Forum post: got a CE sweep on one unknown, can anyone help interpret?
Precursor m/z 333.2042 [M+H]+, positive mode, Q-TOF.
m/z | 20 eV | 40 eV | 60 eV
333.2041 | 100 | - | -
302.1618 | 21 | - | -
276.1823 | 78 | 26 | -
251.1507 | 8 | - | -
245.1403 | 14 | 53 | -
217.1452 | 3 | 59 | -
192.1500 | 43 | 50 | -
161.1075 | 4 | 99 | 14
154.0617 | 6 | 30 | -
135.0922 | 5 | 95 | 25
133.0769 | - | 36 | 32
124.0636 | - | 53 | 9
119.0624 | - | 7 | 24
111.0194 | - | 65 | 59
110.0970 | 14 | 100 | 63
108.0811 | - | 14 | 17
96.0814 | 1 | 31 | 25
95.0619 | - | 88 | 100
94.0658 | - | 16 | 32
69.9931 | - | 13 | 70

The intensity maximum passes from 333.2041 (C16H25N6O2+) at low energy to 95.0619 (C5H7N2+) at high energy.
1. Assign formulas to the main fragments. 302.1618 C15H20N5O2+; 276.1823 C14H22N5O+; 217.1452 C12H17N4+; 192.1500 C11H18N3+; 161.1075 C10H13N2+; 154.0617 C6H8N3O2+; 135.0922 C8H11N2+; 133.0769 C8H9N2+
2. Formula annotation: C16H24N6O2
3. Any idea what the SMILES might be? Cc1nonc1C(=O)N(C)CC1CCCN(C)C1c1ccnn1C
